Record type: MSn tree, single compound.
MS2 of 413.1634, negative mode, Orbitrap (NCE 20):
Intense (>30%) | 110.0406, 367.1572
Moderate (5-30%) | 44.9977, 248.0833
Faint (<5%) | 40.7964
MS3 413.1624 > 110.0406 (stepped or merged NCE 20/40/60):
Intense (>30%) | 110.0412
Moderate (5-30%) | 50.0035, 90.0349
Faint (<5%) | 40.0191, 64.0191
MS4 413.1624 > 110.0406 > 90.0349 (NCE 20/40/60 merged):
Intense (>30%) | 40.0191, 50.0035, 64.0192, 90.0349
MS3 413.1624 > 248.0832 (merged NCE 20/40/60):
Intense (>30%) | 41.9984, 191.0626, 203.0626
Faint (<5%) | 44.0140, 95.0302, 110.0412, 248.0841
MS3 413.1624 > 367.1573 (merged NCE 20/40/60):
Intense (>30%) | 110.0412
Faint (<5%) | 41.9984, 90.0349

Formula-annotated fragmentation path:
C21H22FN4O4- -(C15H17N3O4)-> C6H5FN- -(FH)-> C6H4N-
C21H22FN4O4- -(CH2O2)-> C20H20FN4O2-
adduct	[M+HCOO]-
formula	C20H21FN4O2
smiles	O=C(Nc1ccc(F)cc1)NC1CCN(C(=O)N2CCc3ccccc32)C1
